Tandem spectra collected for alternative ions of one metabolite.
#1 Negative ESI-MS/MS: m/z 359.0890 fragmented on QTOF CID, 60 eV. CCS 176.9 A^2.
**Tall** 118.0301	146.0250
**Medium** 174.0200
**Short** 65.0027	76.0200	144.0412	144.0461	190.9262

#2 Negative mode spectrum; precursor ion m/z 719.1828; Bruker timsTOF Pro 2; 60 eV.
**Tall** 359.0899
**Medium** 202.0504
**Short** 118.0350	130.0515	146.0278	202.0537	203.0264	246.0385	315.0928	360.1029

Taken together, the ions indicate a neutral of 360.0963 from 359.0890 as [M-H]-, 360.0950 from 719.1828 as [2M-H]-.
Which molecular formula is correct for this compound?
C17H16N2O7
Note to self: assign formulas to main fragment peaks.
from the [M-H]- precursor, 174.0200 C9H4NO3-, 146.0250 C8H4NO2-, 144.0461 C9H6NO-
Compound:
4-[5-(2,3-dihydro-1,4-benzodioxin-6-yl)-1,3-oxazole-4-carbonyl]morpholine-2-carboxylic acid
Give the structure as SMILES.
O=C(O)C1CN(C(=O)c2ncoc2-c2ccc3c(c2)OCCO3)CCO1
